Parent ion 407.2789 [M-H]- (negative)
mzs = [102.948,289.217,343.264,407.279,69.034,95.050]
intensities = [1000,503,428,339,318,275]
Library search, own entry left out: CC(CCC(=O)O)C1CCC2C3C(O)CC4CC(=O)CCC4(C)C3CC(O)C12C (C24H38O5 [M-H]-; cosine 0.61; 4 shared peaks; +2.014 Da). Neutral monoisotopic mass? 408.2876. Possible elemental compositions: C18H41N4O4P (-0.9 ppm), C22H42F2O2S (-2.9 ppm), C20H36N6O3 (+3.2 ppm), C24H40O5 (-3.4 ppm); 13 CHNOPSFCl formulas within 5 ppm. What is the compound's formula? C24H40O5. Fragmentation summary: 343.264 C23H35O2-, 289.217 C19H29O2-, 95.050 C6H7O-, 69.034 C4H5O-. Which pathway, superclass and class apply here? Terpenoids; Steroids. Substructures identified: carboxylic acid; alcohol; steroid-type tetracycle. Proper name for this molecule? cholic acid. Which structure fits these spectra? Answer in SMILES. CC(CCC(=O)O)C1CCC2C3C(O)CC4CC(O)CCC4(C)C3CC(O)C12C. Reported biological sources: Homo sapiens, Caenorhabditis elegans. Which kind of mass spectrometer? Orbitrap ID-X. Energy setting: NCE 60%.
